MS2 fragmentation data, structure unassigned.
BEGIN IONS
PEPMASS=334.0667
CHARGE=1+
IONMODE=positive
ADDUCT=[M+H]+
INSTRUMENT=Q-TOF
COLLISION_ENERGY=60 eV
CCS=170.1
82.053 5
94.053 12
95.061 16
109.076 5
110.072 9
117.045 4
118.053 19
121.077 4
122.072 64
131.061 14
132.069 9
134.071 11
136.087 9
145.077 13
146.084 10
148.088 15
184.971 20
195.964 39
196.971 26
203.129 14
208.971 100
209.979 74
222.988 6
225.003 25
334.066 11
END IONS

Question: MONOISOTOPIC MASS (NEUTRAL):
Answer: 333.0589
Question: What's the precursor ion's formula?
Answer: C14H17BrN5+
Question: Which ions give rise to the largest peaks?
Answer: 209.979 C8H7BrN2+; 208.971 C8H6BrN2+; 122.072 C6H8N3+
Question: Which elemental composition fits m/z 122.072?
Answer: C6H8N3+
Question: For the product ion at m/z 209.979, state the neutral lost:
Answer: C6H10N3
Question: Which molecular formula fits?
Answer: C14H16BrN5
Question: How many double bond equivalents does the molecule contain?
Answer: 9
Question: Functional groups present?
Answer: aniline nitrogen, piperidine, pyrimidine, aryl bromide
Question: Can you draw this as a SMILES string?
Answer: Cc1cc(N2CCCC(c3ncc(Br)cn3)C2)ncn1
